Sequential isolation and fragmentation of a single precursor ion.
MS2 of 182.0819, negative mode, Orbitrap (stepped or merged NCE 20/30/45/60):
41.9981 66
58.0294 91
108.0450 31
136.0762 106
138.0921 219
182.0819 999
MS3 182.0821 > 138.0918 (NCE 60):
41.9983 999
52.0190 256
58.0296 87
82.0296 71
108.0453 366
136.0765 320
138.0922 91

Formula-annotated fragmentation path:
C9H12NO3- -(CO2)-> C8H12NO-
Precursor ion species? [M-H]-
Anyone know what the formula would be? C9H13NO3
Compound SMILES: O=C1CC2CCC(C(=O)O)CC2N1
